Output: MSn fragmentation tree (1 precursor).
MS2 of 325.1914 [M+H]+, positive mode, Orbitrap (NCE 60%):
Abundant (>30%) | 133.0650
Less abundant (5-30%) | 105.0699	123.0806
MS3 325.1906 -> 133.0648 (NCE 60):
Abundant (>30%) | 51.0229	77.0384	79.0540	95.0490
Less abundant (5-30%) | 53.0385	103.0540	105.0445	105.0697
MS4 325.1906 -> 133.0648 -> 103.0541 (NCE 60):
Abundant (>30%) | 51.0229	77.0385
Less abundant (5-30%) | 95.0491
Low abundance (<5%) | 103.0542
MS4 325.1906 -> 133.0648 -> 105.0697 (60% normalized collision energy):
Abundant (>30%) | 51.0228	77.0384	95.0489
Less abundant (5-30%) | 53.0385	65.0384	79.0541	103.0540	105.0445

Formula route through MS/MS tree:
C20H25N2O2+ -(C11H16N2O)-> C9H9O+ -(CH2O)-> C8H7+
C20H25N2O2+ -(C11H16N2O)-> C9H9O+ -(CO)-> C8H9+
Formula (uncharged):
C20H24N2O2
Elucidated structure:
Cc1ccc(C)c(C(=O)N2CCCC(COc3ccncc3)C2)c1
